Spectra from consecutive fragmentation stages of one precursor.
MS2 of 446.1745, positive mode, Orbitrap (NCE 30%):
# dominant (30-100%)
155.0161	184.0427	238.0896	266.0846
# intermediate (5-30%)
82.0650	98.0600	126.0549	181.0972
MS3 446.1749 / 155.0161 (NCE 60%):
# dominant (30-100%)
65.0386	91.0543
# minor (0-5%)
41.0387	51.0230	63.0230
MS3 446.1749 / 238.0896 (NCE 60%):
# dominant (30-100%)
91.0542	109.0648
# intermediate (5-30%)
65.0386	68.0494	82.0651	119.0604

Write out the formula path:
C22H28N3O5S+, minus C15H21N3O3 gives C7H7O2S+
C22H28N3O5S+, minus C10H12N2O3 gives C12H16NO2S+
Q: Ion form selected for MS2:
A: [M+H]+
Q: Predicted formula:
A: C22H27N3O5S
Q: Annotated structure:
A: CCOC(=O)Nc1ccc(NC(=O)C2CCN(S(=O)(=O)c3ccc(C)cc3)CC2)cc1
